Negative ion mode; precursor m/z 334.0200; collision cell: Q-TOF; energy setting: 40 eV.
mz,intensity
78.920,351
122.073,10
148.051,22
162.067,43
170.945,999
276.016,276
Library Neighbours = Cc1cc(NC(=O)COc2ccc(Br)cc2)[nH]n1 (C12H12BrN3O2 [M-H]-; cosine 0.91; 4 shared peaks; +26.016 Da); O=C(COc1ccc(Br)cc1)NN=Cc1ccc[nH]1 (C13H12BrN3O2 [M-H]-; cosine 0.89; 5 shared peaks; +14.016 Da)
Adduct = [M-H]-
Formula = C14H14BrN3O2
Fragments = 276.016 C12H11BrN3-; 170.945 C6H4BrO-; 162.067 C8H8N3O-; 78.920 Br-
Smiles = C(Oc1ccc(Br)cc1)C(=O)Nc1cc(C2CC2)n[nH]1
